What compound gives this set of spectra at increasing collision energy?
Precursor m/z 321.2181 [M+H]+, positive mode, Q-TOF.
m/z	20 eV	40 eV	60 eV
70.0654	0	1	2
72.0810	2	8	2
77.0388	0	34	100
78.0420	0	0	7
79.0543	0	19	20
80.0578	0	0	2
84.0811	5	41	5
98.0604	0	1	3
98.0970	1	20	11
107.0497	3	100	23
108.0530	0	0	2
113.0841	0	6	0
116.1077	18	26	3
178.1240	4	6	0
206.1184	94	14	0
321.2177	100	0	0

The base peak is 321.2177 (C18H29N2O3+) when the collision energy is low and 77.0388 (C6H5+) when it is high.
Question: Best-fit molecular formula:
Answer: C18H28N2O3
Question: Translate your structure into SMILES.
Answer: C(Oc1ccccc1)C(=O)NCC(C)(C)N1CC(C)OC(C)C1
